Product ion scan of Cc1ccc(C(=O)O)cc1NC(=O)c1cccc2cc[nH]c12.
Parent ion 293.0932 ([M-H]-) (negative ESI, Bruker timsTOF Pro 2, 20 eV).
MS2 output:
116.0506;7
231.0934;5
249.1034;89
293.0933;100
CCS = 166.3
